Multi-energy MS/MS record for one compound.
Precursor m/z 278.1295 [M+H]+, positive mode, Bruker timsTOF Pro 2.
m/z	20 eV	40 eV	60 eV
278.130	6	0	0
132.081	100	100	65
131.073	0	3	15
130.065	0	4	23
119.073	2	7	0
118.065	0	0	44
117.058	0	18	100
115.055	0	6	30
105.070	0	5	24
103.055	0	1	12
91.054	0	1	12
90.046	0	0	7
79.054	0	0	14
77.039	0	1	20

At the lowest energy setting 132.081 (C9H10N+) is the base peak; at the highest, 117.058 (C8H7N+) is.
{"formula": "C17H15N3O", "smiles": "C(#N)c1cccc(NC(=O)CN2CCc3ccccc32)c1", "name": "N-(3-cyanophenyl)-2-(2,3-dihydro-1H-indol-1-yl)acetamide"}
